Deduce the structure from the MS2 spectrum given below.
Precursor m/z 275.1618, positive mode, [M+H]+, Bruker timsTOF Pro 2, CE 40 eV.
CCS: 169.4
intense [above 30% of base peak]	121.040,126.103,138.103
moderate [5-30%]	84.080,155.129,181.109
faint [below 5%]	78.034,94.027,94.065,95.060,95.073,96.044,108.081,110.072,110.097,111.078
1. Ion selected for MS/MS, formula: C13H19N6O+
2. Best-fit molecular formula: C13H18N6O
3. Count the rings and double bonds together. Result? 8
4. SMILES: CC(C)c1nnc(CNC(=O)Nc2cccnc2)n1C
